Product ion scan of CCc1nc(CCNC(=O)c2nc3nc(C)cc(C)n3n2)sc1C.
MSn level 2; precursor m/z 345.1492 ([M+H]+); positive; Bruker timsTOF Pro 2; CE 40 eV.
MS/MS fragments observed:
strong (>30%): 154.0689 [C8H12NS+]
medium (5-30%): 139.0463 [C7H9NS+] 175.0623 [C8H7N4O+] 197.0752 [C9H13N2OS+]
weak (<5%): 192.0885 [C8H10N5O+]
